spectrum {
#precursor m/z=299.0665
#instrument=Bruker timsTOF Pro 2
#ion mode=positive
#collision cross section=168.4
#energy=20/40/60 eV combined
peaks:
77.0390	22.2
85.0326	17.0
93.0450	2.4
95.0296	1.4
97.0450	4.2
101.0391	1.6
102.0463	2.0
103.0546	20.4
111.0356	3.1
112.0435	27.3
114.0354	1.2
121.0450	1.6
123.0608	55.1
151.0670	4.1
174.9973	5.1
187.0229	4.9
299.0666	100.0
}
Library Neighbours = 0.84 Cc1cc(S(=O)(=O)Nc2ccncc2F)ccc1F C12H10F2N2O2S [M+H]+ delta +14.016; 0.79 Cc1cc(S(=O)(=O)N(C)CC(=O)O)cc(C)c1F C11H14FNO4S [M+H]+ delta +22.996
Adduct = [M+H]+
Formula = C13H12F2N2O2S
Diagnostic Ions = 77.0390 = phenyl
Smiles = Cc1cc(S(=O)(=O)Nc2ccncc2F)cc(C)c1F
Name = 4-fluoro-N-(3-fluoropyridin-4-yl)-3,5-dimethylbenzene-1-sulfonamide
